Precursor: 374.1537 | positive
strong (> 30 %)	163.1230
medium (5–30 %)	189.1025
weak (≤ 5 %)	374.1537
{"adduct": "[M+H]+", "neutral_mass": "373.1460", "formula": "C19H23N3O3S", "fragments": "189.1025 C11H13N2O+, 163.1230 C10H15N2+", "smiles": "Cc1cccc(C2CCCN2C(=O)NCc2ccc(S(C)(=O)=O)cc2)n1", "instrument": "Orbitrap ID-X", "collision_energy": "NCE 20%"}
